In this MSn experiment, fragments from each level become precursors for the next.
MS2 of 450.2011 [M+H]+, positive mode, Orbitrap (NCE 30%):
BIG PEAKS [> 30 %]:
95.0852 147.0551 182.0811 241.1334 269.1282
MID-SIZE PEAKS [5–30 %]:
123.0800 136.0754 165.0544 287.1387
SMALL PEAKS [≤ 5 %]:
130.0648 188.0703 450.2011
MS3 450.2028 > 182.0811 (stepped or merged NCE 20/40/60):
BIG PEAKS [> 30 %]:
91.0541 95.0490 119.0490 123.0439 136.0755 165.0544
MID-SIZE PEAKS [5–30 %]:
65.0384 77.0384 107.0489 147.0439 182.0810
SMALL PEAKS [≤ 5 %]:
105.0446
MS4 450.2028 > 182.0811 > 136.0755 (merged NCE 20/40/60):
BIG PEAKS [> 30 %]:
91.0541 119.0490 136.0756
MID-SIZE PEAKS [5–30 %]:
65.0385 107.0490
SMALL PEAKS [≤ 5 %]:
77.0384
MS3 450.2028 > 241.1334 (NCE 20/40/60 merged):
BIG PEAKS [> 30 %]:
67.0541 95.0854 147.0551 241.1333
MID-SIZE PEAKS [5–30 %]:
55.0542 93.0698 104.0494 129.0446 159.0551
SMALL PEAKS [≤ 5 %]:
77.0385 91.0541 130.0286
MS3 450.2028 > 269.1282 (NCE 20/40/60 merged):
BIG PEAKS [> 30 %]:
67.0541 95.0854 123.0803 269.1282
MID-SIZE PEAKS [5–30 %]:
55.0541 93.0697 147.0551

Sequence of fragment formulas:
C25H28N3O5+ -(C16H16N2O2)-> C9H12NO3+ -(CH2O2)-> C8H10NO+
C25H28N3O5+ -(C10H11NO4)-> C15H17N2O+
C25H28N3O5+ -(C9H11NO3)-> C16H17N2O2+
Composition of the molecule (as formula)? C25H27N3O5. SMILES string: O=C(NC(Cc1ccc(O)cc1)C(=O)O)C1CCC(Cn2cnc3ccccc3c2=O)CC1.
